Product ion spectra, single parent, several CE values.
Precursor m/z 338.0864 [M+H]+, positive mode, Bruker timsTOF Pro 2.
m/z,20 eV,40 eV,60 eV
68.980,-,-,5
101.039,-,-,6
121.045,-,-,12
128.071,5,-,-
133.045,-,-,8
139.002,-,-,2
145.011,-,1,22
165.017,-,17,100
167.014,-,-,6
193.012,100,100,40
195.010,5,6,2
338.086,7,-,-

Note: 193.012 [C10H6FOS+] is the top peak at low CE, replaced by 165.017 [C9H6FS+] once the energy is high.
Q: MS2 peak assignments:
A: 193.012 C10H6FOS+; 165.017 C9H6FS+; 145.011 C9H5S+
Q: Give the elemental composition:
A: C16H16FNO4S
Q: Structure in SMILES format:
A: Cc1c(C(=O)N2CCOC(CC(=O)O)C2)sc2ccc(F)cc12
